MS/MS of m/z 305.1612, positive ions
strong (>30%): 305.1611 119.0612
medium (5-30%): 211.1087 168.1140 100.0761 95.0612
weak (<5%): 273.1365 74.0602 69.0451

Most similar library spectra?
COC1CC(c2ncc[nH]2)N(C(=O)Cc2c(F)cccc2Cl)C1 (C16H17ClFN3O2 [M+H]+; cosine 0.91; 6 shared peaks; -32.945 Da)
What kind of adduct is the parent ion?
[M+H]+
Formulas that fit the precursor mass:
C15H20N4O3 (+1.3 ppm), C11H24F3N2O2P (+3.9 ppm), C13H17FN8 (-6.9 ppm), C12H24N4O3S (-9.8 ppm); 20 CHNOPSFCl formulas within 10 ppm
Based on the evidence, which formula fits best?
C15H20N4O3
If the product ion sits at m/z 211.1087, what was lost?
C5H6N2
Rings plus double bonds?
8
Top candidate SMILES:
COC1CC(c2ncc[nH]2)N(C(=O)Cc2c(C)noc2C)C1
MS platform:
Bruker timsTOF Pro 2
Collision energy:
20 eV
Collision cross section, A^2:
169.6
